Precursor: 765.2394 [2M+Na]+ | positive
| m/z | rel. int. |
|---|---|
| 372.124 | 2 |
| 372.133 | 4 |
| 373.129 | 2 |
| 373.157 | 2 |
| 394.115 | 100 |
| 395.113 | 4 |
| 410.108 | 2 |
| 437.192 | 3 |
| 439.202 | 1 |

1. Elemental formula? C20H16F3N3O
2. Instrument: Bruker timsTOF Pro 2
3. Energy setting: 40 eV
4. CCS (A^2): 263.3
